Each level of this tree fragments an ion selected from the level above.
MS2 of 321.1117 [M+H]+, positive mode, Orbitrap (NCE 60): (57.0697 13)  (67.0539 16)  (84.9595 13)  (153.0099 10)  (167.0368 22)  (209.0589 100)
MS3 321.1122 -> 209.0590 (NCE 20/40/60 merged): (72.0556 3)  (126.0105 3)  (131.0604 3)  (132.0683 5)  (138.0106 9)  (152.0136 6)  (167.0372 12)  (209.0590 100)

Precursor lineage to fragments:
C15H18ClN4O2+ -(C6H8O2)-> C9H10ClN4+
Formula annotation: C15H17ClN4O2. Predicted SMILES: Cn1nc(-c2ccccc2Cl)nc1NC(=O)C1CCOCC1. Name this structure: N-[3-(2-chlorophenyl)-1-methyl-1H-1,2,4-triazol-5-yl]oxane-4-carboxamide.
